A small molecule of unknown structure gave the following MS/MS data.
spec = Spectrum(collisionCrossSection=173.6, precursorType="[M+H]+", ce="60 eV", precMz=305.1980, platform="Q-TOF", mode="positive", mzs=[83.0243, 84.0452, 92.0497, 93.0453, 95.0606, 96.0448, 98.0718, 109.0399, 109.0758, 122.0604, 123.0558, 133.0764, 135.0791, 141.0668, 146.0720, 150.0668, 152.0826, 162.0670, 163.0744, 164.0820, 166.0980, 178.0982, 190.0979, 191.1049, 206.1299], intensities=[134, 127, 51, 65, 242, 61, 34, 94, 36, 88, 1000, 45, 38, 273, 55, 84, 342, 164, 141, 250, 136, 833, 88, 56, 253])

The [M+H]+ assignment implies a neutral mass of 305.1980 - 1.0073 = 304.1907 Da.
12 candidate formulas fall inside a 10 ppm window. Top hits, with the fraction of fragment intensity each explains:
C16H24N4O2 +2.6 ppm, 100%
C14H29N2O3P -2.8 ppm, 55%
C11H25ClN8 +5.4 ppm, 81%
C9H21FN10O +7.7 ppm, 63%
C11H25ClN8 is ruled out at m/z 84.0452, a fragment that C16H24N4O2 explains as C4H6NO+.
Final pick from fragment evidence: C16H24N4O2, at +2.6 ppm, RDBE 7.
The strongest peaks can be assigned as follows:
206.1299 C11H16N3O+, loss of C5H9NO
178.0982 C9H12N3O+, loss of C7H13NO
164.0820 C8H10N3O+, loss of C8H15NO
162.0670 C8H8N3O+, loss of C8H17NO
152.0826 C7H10N3O+, loss of C9H15NO
123.0558 C6H7N2O+, loss of C10H18N2O
95.0606 C5H7N2+, loss of C11H18N2O2
Annotation: C1C(C(=O)NCC2CC2)CCCN1c1nc(C)cc(OC)n1, C16H24N4O2
